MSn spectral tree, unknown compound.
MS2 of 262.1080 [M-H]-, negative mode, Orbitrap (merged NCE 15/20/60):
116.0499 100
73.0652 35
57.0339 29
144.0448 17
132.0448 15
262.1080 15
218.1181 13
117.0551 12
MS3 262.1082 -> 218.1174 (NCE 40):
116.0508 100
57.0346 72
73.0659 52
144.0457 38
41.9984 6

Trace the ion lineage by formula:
C14H16NO4- -(CO2)-> C13H16NO2-
FORMULA: C14H17NO4
SMILES: CC(C)(C)OC(=O)N1Cc2ccccc2C1C(=O)O
